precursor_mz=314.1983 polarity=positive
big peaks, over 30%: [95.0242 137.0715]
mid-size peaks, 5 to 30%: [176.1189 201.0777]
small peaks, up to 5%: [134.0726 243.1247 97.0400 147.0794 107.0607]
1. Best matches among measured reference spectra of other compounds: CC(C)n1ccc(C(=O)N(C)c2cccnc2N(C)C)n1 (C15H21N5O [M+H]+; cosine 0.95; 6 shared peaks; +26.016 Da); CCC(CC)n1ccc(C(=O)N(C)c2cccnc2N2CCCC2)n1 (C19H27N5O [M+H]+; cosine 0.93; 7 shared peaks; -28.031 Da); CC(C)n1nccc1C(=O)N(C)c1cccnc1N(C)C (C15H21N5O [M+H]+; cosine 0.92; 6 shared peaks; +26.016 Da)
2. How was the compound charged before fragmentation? [M+H]+
3. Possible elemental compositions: C14H24FN5O2 (-1.2 ppm), C9H25ClFN9 (+1.5 ppm), C17H23N5O (+2.4 ppm), C9H27N7O3S (+4.5 ppm), C12H23F4N5 (+6.6 ppm); 16 CHNOPSFCl formulas within 10 ppm
4. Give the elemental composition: C17H23N5O
5. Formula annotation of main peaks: 243.1247 C13H15N4O+, 201.0777 C10H9N4O+, 176.1189 C10H14N3+, 137.0715 C7H9N2O+, 134.0726 C7H8N3+, 95.0242 C4H3N2O+
6. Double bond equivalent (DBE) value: 9
7. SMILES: CC(C)n1ccc(C(=O)N(C)c2cccnc2N2CCCC2)n1
8. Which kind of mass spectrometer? Bruker timsTOF Pro 2
9. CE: 40 eV
10. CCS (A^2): 172.9
